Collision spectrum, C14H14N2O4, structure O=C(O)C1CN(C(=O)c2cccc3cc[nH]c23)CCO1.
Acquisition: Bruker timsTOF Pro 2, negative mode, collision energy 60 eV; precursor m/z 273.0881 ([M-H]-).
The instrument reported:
114.034   9 "C8H4N-"
115.042   18 "C5H7O3-"
116.050   100 "C8H6N-"
141.046   77 "C9H5N2-"
CCS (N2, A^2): 159.9
